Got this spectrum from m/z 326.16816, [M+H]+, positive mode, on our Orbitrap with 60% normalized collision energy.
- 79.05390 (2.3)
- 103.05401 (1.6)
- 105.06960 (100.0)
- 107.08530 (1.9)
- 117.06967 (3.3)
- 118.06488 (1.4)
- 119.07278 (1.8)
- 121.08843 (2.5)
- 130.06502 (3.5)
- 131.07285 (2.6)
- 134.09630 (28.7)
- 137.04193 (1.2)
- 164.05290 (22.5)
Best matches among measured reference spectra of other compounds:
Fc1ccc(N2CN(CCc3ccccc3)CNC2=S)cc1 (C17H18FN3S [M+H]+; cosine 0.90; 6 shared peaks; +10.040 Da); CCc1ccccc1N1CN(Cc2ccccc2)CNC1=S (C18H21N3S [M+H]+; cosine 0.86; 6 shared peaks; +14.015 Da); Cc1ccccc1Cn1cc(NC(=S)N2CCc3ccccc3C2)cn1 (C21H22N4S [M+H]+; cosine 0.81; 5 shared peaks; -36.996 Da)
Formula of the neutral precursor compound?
C19H23N3S
Precursor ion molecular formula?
C19H24N3S+
Structure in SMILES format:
C1(=S)NCN(CCc2ccccc2)CN1c1cccc(C)c1C
Substance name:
1-(2,3-dimethylphenyl)-5-(2-phenylethyl)-1,3,5-triazinane-2-thione
